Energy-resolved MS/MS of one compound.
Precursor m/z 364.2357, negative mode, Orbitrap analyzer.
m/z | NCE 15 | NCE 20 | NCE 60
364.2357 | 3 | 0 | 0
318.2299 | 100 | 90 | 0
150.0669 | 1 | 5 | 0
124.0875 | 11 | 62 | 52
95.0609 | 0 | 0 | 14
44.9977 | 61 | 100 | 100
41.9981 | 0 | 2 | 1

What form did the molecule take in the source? [M+HCOO]-
Label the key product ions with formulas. 318.2299 C17H28N5O-; 124.0875 C6H10N3-; 95.0609 C5H7N2-
Formula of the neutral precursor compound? C17H29N5O
Structure, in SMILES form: CCc1cc(CNC(=O)NC2CCN(C3CCCC3)CC2)[nH]n1
